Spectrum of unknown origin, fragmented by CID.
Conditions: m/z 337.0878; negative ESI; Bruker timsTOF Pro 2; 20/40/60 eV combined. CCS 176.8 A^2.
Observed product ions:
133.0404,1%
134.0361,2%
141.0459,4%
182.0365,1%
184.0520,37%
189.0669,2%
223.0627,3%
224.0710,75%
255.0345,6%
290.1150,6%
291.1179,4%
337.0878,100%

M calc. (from [M-H]-): 337.0878 + 1.0073 = 338.0951 Da
Accurate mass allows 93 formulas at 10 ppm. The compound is C16H14N6OS (+0.3 ppm, 13 rings plus double bonds).
Breaking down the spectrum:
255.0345 C12H7N4OS-, loss of C4H6N2
224.0710 C12H8N4O-, loss of C4H5N2S
223.0627 C12H7N4O-, loss of C4H6N2S
Each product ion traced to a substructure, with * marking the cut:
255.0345 *SCc1nc2c(cnn2-c2ccccc2)c(=O)[nH]1
224.0710 *Cc1nc2c(cnn2-c2ccccc2)c(=O)[nH]1
223.0627 *Cc1nc2c(cnn2-c2ccccc2)c(=O)[nH]1
Best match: Cn1ccnc1SCc1nc2c(cnn2-c2ccccc2)c(=O)[nH]1 [C16H14N6OS]
